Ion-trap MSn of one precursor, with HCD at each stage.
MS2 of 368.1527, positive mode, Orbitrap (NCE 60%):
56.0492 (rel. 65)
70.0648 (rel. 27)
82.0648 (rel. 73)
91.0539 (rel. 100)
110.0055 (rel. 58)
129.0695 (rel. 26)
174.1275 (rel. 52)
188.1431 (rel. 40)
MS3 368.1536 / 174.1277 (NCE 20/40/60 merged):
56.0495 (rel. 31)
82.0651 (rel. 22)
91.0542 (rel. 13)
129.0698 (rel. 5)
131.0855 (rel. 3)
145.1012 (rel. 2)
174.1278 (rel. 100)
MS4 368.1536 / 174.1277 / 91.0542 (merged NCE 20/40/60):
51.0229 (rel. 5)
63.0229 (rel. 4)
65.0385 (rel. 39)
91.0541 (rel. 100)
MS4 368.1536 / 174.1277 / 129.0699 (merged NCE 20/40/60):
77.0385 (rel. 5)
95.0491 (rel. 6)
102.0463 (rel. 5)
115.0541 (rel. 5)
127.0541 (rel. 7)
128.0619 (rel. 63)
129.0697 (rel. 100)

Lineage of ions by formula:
C19H22N5OS+, minus C7H6N4OS gives C12H16N+, minus C5H9N gives C7H7+
C19H22N5OS+, minus C7H6N4OS gives C12H16N+, minus C2H7N gives C10H9+
1. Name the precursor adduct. [M+H]+
2. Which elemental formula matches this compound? C19H21N5OS
3. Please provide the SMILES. N1(C(=O)Cn2nnnc2-c2ccsc2)CCC(Cc2ccccc2)CC1
